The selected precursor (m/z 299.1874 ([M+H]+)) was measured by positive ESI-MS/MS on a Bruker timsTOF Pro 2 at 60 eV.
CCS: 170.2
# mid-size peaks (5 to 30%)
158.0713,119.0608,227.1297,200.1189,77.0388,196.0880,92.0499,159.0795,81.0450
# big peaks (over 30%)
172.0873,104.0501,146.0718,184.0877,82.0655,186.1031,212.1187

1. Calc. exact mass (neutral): 298.1794
2. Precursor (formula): C17H23N4O+
3. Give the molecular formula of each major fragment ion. 212.1187 C13H14N3+; 186.1031 C11H12N3+; 184.0877 C11H10N3+; 172.0873 C10H10N3+; 158.0713 C9H8N3+; 146.0718 C8H8N3+; 104.0501 C7H6N+; 82.0655 C5H8N+
4. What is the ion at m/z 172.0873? C10H10N3+
5. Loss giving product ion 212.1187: C4H9NO
6. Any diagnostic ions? 77.0388 = phenyl
7. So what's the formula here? C17H22N4O
8. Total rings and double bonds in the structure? 9
9. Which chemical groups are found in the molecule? amide, benzene ring, piperidine
10. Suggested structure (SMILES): CCCC(=O)N1CCC(c2nc(-c3ccccc3)n[nH]2)CC1
11. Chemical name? 1-[4-(3-phenyl-1H-1,2,4-triazol-5-yl)piperidin-1-yl]butan-1-one
